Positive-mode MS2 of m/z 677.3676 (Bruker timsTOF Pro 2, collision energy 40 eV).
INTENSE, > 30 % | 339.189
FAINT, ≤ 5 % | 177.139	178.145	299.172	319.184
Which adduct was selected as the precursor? [2M+H]+
State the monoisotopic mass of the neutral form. 338.1806
Predicted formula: C18H24F2N2O2
SMILES: CN1CCC2(CC1)CCN(C(=O)Cc1ccccc1OC(F)F)C2
